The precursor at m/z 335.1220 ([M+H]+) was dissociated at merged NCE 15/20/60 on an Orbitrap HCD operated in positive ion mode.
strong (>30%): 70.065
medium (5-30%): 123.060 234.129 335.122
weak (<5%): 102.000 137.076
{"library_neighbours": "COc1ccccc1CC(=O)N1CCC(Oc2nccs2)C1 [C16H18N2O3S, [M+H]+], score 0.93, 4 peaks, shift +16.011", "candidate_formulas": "C17H19FN2O2S (-1.2 ppm), C18H23O2PS (-2.7 ppm), C10H19FN8S2 (-3.3 ppm), C14H20F2N2O3S (-4.6 ppm); 35 CHNOPSFCl formulas within 5 ppm", "formula": "C17H19FN2O2S", "fragments": "234.129 C14H17FNO+; 123.060 C8H8F+; 102.000 C3H4NOS+; 70.065 C4H8N+", "smiles": "Cc1ccc(CCC(=O)N2CCC(Oc3nccs3)C2)cc1F"}
